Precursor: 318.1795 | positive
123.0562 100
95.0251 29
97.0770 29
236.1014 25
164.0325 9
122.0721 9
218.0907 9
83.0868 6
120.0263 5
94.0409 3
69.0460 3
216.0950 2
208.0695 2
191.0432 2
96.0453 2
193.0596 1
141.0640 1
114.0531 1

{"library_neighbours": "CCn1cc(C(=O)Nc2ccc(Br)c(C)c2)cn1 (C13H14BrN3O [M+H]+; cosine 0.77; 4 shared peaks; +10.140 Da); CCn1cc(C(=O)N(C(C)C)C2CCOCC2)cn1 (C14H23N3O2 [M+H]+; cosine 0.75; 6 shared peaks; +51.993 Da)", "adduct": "[M+H]+", "candidate_formulas": "C17H26ClF2N (+0.1 ppm), C15H22F3N3O (+2.3 ppm), C9H24FN5O6 (+3.7 ppm), C13H27N5S2 (+4.5 ppm), C8H19F4N9 (+7.2 ppm); 23 CHNOPSFCl formulas within 10 ppm", "formula": "C15H22F3N3O", "groups": "amide, pyrazole, trifluoromethyl", "smiles": "CCn1cc(C(=O)N(CCC(F)(F)F)C2CCCCC2)cn1", "instrument": "Bruker timsTOF Pro 2", "collision_energy": "40 eV", "ccs": "171.9"}
